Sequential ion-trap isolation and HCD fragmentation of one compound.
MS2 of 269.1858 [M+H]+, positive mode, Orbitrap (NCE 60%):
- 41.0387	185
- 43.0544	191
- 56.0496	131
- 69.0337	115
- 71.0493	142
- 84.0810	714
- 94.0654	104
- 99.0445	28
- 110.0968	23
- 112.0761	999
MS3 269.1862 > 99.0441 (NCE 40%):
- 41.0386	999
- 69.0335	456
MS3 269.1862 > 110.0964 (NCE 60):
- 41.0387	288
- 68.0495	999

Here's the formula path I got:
C14H25N2O3+ -(C9H18N2O)-> C5H7O2+
C14H25N2O3+ -(C7H13NO3)-> C7H12N+
1. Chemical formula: C14H24N2O3
2. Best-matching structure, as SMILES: CCCNC(=O)C1CCN(C(=O)C2CCOC2)CC1
